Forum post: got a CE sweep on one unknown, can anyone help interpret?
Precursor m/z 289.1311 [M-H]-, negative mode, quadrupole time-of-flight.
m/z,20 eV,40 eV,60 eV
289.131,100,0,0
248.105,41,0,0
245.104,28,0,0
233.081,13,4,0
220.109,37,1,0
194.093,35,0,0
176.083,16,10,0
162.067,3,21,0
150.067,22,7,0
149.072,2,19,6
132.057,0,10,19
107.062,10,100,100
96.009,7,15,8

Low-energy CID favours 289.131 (C14H17N4O3-), whereas high-energy CID favours 107.062 (C6H7N2-).
Which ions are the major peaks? 248.105 C12H14N3O3-; 245.104 C12H13N4O2-; 194.093 C9H12N3O2-; 176.083 C9H10N3O-; 162.067 C8H8N3O-; 150.067 C7H8N3O-; 149.072 C8H9N2O-; 132.057 C7H6N3-. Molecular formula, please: C14H18N4O3. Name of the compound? rac-(5R,7S)-5,7-dimethyl-N-[(3-methyl-1,2-oxazol-5-yl)methyl]-1H,4H,5H,7H-pyrano[3,4-c]pyrazole-3-carboxamide. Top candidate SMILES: Cc1cc(CNC(=O)c2n[nH]c3c2CC(C)OC3C)on1.
